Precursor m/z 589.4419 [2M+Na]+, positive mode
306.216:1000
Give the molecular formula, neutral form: C15H29N3O2. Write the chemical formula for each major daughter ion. 306.216 C15H29N3NaO2+. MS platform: Bruker timsTOF Pro 2. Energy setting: 20/40/60 eV combined. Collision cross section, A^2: 256.8.
